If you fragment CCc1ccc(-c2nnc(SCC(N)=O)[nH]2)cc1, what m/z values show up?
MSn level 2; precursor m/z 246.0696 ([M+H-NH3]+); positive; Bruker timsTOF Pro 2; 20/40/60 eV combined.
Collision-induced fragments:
90.047  6
116.050  13
117.058  27
132.081  54
218.075  100
246.070  10
